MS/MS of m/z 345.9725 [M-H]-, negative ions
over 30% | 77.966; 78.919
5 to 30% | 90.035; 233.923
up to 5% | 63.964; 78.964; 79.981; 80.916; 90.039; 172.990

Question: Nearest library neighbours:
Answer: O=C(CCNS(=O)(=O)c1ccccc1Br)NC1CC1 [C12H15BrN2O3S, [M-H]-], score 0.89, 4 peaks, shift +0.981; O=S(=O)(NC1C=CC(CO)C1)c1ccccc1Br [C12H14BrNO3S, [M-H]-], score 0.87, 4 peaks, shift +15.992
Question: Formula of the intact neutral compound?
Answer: C12H14BrNO4S
Question: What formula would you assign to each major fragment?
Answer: 233.923 C6H5BrNO2S-, 78.919 Br-, 77.966 NO2S-
Question: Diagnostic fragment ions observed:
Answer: 78.919 = bromide
Question: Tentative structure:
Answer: c1cccc(Br)c1S(=O)(=O)NC(CC(=O)O)C1CC1
Question: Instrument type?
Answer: Bruker timsTOF Pro 2
Question: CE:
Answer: 60 eV
Question: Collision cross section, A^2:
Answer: 230.2
